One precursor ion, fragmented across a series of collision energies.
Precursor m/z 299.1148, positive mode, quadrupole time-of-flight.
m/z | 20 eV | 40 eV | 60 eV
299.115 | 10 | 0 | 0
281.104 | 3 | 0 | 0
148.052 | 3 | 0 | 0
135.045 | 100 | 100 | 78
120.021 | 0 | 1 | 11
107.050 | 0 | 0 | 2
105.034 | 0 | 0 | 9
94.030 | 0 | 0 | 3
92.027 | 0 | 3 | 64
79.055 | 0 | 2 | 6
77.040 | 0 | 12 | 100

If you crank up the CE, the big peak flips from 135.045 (C8H7O2+) to 77.040 (C6H5+).
1. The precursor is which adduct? [M+H]+
2. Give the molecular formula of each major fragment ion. 135.045 C8H7O2+, 77.040 C6H5+
3. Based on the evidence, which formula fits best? C15H14N4O3
4. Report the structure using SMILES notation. c1ccoc1-c1n[nH]c(CNC(=O)c2ccccc2OC)n1
5. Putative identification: N-{[3-(furan-2-yl)-1H-1,2,4-triazol-5-yl]methyl}-2-methoxybenzamide
